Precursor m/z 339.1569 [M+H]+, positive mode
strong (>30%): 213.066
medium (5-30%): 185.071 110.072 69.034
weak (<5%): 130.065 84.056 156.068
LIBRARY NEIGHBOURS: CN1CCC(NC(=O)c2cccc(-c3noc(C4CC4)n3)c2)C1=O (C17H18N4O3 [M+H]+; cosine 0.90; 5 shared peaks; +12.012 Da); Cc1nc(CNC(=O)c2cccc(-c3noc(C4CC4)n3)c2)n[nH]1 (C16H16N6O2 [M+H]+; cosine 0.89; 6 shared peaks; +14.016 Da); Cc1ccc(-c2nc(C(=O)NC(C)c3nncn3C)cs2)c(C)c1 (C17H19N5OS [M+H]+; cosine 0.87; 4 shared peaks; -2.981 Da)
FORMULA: C17H18N6O2
SMILES: CC(NC(=O)c1cccc(-c2noc(C3CC3)n2)c1)c1ncnn1C
NAME: 3-(5-cyclopropyl-1,2,4-oxadiazol-3-yl)-N-[1-(1-methyl-1H-1,2,4-triazol-5-yl)ethyl]benzamide
INSTRUMENT: Bruker timsTOF Pro 2
COLLISION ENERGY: 40 eV
CCS: 191.3
